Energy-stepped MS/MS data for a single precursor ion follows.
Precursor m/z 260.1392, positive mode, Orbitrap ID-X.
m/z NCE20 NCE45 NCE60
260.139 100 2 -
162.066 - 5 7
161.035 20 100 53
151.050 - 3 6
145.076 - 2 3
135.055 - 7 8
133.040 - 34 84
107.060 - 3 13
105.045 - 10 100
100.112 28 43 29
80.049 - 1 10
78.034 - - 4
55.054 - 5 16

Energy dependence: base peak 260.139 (C14H18N3O2+) at low CE -> 105.045 (C6H5N2+) at high CE.
Anyone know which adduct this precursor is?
[M+H]+
Assign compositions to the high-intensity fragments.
161.035 C8H5N2O2+, 133.040 C7H5N2O+, 107.060 C6H7N2+, 105.045 C6H5N2+, 100.112 C6H14N+, 55.054 C4H7+
Elemental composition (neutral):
C14H17N3O2
Write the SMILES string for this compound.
O=C1Cc2c(C(=O)N3CCCCCC3)ccnc2N1
